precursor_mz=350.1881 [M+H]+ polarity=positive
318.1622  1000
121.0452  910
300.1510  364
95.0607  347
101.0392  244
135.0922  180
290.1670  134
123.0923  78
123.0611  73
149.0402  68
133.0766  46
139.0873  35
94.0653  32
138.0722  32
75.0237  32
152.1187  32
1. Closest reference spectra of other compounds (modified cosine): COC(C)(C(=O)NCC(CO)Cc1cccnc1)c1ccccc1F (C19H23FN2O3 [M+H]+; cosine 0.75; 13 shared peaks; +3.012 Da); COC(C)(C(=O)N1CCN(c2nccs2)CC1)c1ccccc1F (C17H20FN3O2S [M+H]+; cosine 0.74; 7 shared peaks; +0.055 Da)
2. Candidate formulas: C18H24FN3O3 (+1.9 ppm), C13H24F5N3O2 (+5.6 ppm), C18H24F5N (-5.9 ppm); 39 CHNOPSFCl formulas within 10 ppm
3. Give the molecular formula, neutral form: C18H24FN3O3
4. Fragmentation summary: 318.1622 C17H21FN3O2+; 300.1510 C17H19FN3O+; 290.1670 C16H21FN3O+; 149.0402 C9H6FO+; 135.0922 C8H11N2+; 123.0611 C8H8F+; 121.0452 C8H6F+; 95.0607 C5H7N2+
5. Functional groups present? amide, alcohol, methoxy, benzene ring, pyrazole, aryl fluoride
6. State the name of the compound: 2-(2-fluorophenyl)-N-{3-hydroxy-2-[(1-methyl-1H-pyrazol-4-yl)methyl]propyl}-2-methoxypropanamide
7. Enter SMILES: C(c1cnn(C)c1)C(CO)CNC(=O)C(C)(OC)c1ccccc1F
8. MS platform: Bruker timsTOF Pro 2
9. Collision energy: 20/40/60 eV combined
10. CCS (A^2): 179.2
